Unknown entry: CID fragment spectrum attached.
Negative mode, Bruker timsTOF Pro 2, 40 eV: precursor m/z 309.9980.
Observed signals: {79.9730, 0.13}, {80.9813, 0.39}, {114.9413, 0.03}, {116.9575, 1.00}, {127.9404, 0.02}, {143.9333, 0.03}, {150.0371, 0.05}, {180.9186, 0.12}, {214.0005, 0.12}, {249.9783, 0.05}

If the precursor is [M-H]-, then M = 309.9980 + 1.0073 = 311.0053 Da.
Searched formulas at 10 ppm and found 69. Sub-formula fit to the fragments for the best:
C10H14ClNO4S2 0.0 ppm, 100%
C9H14NO5PS2 +0.6 ppm, 100%
C9H12ClFN3O2PS -2.5 ppm, 99%
C10H12Cl2FN3OS -3.0 ppm, 94%
C6H13ClF2N3O3PS -6.1 ppm, 100%
Fragments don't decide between C10H14ClNO4S2 and C9H14NO5PS2 here. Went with C10H14ClNO4S2 (0.0 ppm, RDBE 4).
Breaking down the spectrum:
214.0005 C8H8NO2S2-, loss of C2H5ClO2
180.9186 C4H2ClO2S2-, loss of C6H11NO2
116.9575 C4H2ClS-, loss of C6H11NO4S
80.9813 C4HS-, loss of C6H12ClNO4S
79.9730 C4S-, loss of C6H13ClNO4S
Assigned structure N(C(C(=O)OC)C(C)C)S(=O)(=O)c1ccc(Cl)s1; molecular formula C10H14ClNO4S2.
